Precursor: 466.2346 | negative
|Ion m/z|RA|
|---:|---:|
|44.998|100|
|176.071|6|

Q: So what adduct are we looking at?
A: [M+HCOO]-
Q: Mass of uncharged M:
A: 421.2365
Q: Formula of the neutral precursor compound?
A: C25H31N3O3
Q: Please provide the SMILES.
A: CN(C)c1ccc(C(=O)N2CCCC(COc3ccc(C(=O)NC4CC4)cc3)C2)cc1
Q: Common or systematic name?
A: N-CYCLOPROPYL-4-({1-[4-(DIMETHYLAMINO)BENZOYL]PIPERIDIN-3-YL}METHOXY)BENZAMIDE
Q: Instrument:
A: Orbitrap ID-X
Q: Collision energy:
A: merged NCE 15/20/60
